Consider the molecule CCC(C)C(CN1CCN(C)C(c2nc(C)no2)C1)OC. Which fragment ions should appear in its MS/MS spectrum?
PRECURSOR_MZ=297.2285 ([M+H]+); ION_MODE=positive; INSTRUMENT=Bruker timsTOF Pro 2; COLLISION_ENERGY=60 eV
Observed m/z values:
> 82.0659   11 C5H8N+
> 83.0619   29 C4H7N2+
> 97.0771   45 C5H9N2+
> 98.0849   100 C5H10N2+
> 109.0769   15 C6H9N2+
> 111.0924   9 C6H11N2+
> 123.0926   13 C7H11N2+
> 124.1006   41 C7H12N2+
Collision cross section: 170.3
